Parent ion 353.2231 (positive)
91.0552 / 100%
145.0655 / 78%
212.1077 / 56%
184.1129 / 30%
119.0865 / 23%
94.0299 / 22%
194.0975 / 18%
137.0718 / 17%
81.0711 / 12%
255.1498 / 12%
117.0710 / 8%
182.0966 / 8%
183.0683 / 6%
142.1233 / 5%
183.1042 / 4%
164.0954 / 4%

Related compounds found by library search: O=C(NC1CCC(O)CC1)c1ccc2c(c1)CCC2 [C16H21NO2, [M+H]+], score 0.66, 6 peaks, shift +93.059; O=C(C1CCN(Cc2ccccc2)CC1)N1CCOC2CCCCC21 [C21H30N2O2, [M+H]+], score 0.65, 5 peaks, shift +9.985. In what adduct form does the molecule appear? [M+H]+. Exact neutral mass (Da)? 352.2151. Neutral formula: C22H28N2O2. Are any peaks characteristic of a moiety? 91.0552 = benzyl/tropylium. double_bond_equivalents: 10. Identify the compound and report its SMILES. CC(Cc1ccccc1)n1cccc1C(=O)N1CCOCC12CCCC2. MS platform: Bruker timsTOF Pro 2. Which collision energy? 40 eV. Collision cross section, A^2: 179.7.
